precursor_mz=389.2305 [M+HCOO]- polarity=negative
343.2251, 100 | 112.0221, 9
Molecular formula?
C18H28N6O
Can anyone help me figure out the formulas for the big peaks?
343.2251 C18H27N6O-
Neutral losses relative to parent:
CH2O2 (formic acid from the adduct) to 343.2251
Write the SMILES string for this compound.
CCN(CC)CC(=O)NCC1CC(Nc2ncnc3cc(C)[nH]c23)C1
Instrument:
Orbitrap ID-X
Energy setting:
NCE 20%
